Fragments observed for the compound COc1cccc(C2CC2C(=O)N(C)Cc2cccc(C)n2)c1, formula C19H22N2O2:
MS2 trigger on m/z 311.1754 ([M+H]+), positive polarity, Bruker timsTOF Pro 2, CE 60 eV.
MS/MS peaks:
| m/z | rel. int. |
|---|---|
| 131.050 | 999 |
| 160.053 | 698 |
| 115.055 | 638 |
| 132.057 | 510 |
| 106.066 | 379 |
| 144.057 | 286 |
| 91.055 | 270 |
| 127.055 | 215 |
| 142.042 | 161 |
| 104.063 | 147 |
| 77.040 | 134 |
| 103.055 | 128 |
| 128.062 | 125 |
| 114.047 | 109 |
| 94.066 | 109 |
| 79.055 | 91 |
